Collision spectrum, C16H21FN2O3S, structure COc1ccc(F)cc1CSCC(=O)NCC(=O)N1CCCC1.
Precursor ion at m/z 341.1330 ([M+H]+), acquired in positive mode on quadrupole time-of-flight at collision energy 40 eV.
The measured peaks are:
139.0557	100	C8H8FO+
109.0448	94	C7H6F+
72.0806	26	C4H10N+
111.0605	18	C7H8F+
129.1025	13	C6H13N2O+
83.0291	6	C5H4F+
91.0542	3	C7H7+
137.0513	2
Ion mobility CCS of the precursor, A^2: 170.0
